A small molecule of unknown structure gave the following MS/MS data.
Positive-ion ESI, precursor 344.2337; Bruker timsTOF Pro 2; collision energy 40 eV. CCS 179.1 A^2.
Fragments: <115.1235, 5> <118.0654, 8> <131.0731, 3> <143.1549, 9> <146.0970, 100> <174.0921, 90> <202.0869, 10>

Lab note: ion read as [M+H]+, so M = 344.2337 - 1.0073 = 343.2264 Da.
Mass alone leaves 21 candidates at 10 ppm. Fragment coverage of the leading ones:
C13H29N9S -0.7 ppm, 56%
C20H29N3O2 +1.3 ppm, 100%
C18H28F3N3 +8.4 ppm, 56%
C16H25N9 +9.1 ppm, 56%
C15H27F2N7 -9.3 ppm, 56%
For C20H29N3O2, m/z 202.0869 corresponds to C12H12NO2+; C16H25N9 offers no such fragment.
C20H29N3O2 accounts for the largest share of fragment intensity and is selected (+1.3 ppm, RDBE 8).
Fragments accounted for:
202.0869 C12H12NO2+, loss of C8H18N2
174.0921 C11H12NO+, loss of C9H18N2O
146.0970 C10H12N+, loss of C10H18N2O2
143.1549 C8H19N2+, loss of C12H11NO2
118.0654 C8H8N+, loss of C12H22N2O2
115.1235 C6H15N2+, loss of C14H15NO2
Our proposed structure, CCN(CC)C1CCN(C(=O)CN2C(=O)CCCc3ccccc32)C1, matches the formula C20H29N3O2.
